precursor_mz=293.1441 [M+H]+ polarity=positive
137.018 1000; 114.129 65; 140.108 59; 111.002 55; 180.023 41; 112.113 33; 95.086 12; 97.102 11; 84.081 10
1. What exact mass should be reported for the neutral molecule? 292.1358
2. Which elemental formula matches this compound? C14H20N4OS
3. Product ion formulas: 180.023 C7H6N3OS+, 140.108 C8H14NO+, 137.018 C6H5N2S+, 114.129 C7H16N+, 112.113 C7H14N+
4. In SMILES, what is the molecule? O=C(NCc1cn2ccsc2n1)N1CCCCCCC1
5. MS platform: Bruker timsTOF Pro 2
6. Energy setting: 40 eV
7. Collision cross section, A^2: 169.9
